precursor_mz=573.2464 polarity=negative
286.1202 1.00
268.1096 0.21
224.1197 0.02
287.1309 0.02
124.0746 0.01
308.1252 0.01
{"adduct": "[2M-H]-", "formula": "C15H17N3O3", "fragments": "286.1202 C15H16N3O3-, 268.1096 C15H14N3O2-", "groups": "carboxylic acid, amide, pyridine", "smiles": "O=C(NC1CCC(C(=O)O)CC1)c1cc2cccnc2[nH]1", "instrument": "Bruker timsTOF Pro 2", "collision_energy": "40 eV", "ccs": "239.1"}
